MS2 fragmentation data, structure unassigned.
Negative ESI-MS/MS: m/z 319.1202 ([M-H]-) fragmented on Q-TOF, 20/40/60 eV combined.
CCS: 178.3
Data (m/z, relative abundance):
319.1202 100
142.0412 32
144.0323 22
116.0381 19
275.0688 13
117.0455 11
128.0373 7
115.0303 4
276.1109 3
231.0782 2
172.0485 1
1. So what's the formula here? C18H16N4O2
2. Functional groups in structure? amide, lactam, benzene ring, pyridine, piperazine
3. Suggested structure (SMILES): O=C1NCCN(C(=O)c2c[nH]c3ncccc23)C1c1ccccc1
